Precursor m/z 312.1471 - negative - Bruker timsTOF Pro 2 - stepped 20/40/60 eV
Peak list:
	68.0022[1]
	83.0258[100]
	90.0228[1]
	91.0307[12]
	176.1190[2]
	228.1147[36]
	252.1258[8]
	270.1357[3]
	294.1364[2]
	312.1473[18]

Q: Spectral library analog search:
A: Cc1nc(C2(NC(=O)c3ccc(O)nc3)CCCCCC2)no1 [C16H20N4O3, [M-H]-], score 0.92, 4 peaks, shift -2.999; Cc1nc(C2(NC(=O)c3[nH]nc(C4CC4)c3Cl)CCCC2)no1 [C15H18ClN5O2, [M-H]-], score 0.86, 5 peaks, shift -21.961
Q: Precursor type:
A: [M-H]-
Q: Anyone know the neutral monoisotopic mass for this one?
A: 313.1539
Q: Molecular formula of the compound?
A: C16H19N5O2
Q: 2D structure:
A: Cc1nc(C2(NC(=O)c3cc(C#N)c[nH]3)CCCCCC2)no1
